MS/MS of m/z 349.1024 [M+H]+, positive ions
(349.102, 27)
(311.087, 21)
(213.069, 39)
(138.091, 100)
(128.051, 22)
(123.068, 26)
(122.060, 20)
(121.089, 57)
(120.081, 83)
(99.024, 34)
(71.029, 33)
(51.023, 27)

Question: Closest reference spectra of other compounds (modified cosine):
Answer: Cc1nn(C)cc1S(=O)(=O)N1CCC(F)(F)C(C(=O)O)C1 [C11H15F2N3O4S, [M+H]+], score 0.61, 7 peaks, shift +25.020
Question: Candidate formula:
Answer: C14H18F2N2O4S
Question: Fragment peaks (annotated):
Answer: 213.069 C9H13N2O2S+; 121.089 C8H11N+; 120.081 C8H10N+
Question: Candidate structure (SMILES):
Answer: CN(C)c1cccc(S(=O)(=O)N2CCC(F)(F)C(C(=O)O)C2)c1
Question: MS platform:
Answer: Orbitrap ID-X, MSn scans merged into one pseudo-MS2
Question: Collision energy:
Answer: stepped or merged NCE 20/30/40/60
